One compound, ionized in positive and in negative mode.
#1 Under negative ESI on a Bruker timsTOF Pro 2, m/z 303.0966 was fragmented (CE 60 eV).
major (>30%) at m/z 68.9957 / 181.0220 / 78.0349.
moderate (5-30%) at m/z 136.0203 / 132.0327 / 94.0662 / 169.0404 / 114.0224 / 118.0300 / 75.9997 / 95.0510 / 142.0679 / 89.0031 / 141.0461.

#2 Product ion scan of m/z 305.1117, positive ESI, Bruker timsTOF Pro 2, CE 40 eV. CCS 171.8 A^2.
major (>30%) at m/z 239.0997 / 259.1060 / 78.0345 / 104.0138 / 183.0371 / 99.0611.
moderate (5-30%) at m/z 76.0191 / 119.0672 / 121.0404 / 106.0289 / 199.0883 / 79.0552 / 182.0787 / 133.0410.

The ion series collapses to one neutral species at 304.1039 from 303.0966 as [M-H]-, 304.1044 from 305.1117 as [M+H]+.
{"formula": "C13H15F3N2O3", "fragments": "from the [M-H]- precursor, 181.0220 C8H3F2N2O-; 132.0327 C7H4N2O-; 94.0662 C6H8N-; 78.0349 C5H4N-; 68.9957 CF3-", "smiles": "CCC(C)C(NC(=O)c1ccnc(C(=O)O)c1)C(F)(F)F", "name": "4-[(1,1,1-trifluoro-3-methylpentan-2-yl)carbamoyl]pyridine-2-carboxylic acid"}
